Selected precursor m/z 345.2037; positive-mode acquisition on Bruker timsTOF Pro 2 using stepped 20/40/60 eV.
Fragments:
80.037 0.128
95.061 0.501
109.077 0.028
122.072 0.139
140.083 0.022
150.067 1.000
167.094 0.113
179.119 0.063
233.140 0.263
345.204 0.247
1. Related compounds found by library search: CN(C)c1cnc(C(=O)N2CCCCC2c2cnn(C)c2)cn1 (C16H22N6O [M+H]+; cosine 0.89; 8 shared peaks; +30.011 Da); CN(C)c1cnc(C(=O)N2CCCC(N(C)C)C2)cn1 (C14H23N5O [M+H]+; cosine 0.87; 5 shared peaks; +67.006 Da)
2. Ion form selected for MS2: [M+H]+
3. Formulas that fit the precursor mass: C17H24N6O2 (+1.0 ppm), C12H24F4N6O (+4.8 ppm), C15H23F3N6 (+8.1 ppm); 36 CHNOPSFCl formulas within 10 ppm
4. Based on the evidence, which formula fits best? C17H24N6O2
5. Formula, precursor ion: C17H25N6O2+
6. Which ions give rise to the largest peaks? 233.140 C12H17N4O+, 150.067 C7H8N3O+, 122.072 C6H8N3+, 95.061 C5H7N2+, 80.037 C4H4N2+
7. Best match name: 5-(dimethylamino)-N-{1-[5-(propan-2-yl)-1,2,4-oxadiazol-3-yl]cyclopentyl}pyrazine-2-carboxamide
8. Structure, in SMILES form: CC(C)c1nc(C2(NC(=O)c3cnc(N(C)C)cn3)CCCC2)no1
